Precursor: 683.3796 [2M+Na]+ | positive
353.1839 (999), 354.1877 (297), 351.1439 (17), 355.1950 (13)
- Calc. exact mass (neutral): 330.1943
- Identify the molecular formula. C19H26N2O3
- Which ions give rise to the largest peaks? 353.1839 C19H26N2NaO3+
- Instrument: Bruker timsTOF Pro 2
- Which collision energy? 20 eV
- Collision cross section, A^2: 251.3
